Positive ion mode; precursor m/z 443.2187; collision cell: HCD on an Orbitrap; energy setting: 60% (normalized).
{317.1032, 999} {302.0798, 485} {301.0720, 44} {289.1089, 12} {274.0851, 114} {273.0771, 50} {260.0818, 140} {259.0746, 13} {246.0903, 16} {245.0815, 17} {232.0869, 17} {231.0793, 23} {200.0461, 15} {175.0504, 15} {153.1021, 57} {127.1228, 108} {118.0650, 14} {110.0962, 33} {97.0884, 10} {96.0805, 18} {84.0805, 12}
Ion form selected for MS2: [M+H]+
Formula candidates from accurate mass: C25H26N6O2 (-0.7 ppm), C24H30N2O6 (+2.3 ppm), C18H31N6O5P (+4.7 ppm); 73 CHNOPSFCl formulas within 5 ppm
What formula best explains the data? C25H26N6O2
Looking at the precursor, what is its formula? C25H27N6O2+
Annotate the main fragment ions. 317.1032 C18H13N4O2+; 302.0798 C17H10N4O2+; 260.0818 C16H10N3O+
Note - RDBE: 16
Annotated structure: C#Cc1cccc(Nc2ncnc3cc(OC)c(NC(=O)N4CC5CCN(C)C5C4)cc23)c1
Known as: Theliatinib
